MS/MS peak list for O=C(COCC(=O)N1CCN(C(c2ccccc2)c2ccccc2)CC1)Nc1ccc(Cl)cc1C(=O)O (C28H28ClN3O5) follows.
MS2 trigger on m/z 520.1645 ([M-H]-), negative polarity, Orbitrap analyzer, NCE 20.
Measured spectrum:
ProductMz: 126.0114, 182.0012, 476.1727, 520.1621
Intensity: 35, 110, 136, 999
